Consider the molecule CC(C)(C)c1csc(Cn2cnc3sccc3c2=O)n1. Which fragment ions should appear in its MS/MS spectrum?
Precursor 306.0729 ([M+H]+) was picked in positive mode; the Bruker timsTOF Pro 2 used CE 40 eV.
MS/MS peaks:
HIGH, >30%: 113.0427 154.0695
MID, 5-30%: 93.0702 99.0269 127.0585 139.0457
LOW, <5%: 108.0812 121.0889
Ion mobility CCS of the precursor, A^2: 168.0
